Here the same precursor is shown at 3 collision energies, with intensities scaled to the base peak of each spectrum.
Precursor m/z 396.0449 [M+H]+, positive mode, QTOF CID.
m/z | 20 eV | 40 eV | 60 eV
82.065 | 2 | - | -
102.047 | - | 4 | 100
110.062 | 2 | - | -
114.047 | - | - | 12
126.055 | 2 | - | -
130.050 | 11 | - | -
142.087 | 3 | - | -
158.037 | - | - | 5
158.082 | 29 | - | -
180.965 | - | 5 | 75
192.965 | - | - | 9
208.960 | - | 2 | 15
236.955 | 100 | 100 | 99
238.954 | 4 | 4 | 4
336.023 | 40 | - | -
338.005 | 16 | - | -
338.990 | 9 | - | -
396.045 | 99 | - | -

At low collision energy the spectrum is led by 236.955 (C10H6BrO2+); at high energy, 102.047 (C8H6+) takes over.
Which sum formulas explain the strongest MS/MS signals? 338.005 C14H13BrNO4+; 336.023 C15H15BrNO3+; 236.955 C10H6BrO2+; 208.960 C9H6BrO+; 180.965 C8H6Br+; 158.082 C7H12NO3+; 130.050 C5H8NO3+; 114.047 C9H6+
Formula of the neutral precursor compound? C17H18BrNO5
Structure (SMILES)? COC(=O)C1CN(C(=O)c2oc3ccc(Br)cc3c2C)CC(C)O1
